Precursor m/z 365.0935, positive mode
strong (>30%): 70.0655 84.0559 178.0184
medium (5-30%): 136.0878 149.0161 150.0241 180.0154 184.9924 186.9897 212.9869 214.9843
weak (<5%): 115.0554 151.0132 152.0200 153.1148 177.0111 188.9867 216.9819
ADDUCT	[M+H]+
FORMULA	C17H18Cl2N4O
PRECURSOR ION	C17H19Cl2N4O+
FRAGMENTS	212.9869 C10H7Cl2O+, 184.9924 C9H7Cl2+, 150.0241 C9H7Cl+, 84.0559 C3H6N3+, 70.0655 C4H8N+
DIAGNOSTIC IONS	70.0655 = pyrrolinium (proline/pyrrolidine immonium)
GROUPS	amide; benzene ring; pyrrolidine; aryl chloride
NAME	3-{1-[2-(3,5-dichlorophenyl)cyclopropanecarbonyl]pyrrolidin-2-yl}-4-methyl-4H-1,2,4-triazole
SMILES	Cn1cnnc1C1CCCN1C(=O)C1CC1c1cc(Cl)cc(Cl)c1
INSTRUMENT	Bruker timsTOF Pro 2
COLLISION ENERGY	40 eV
CCS	193.9
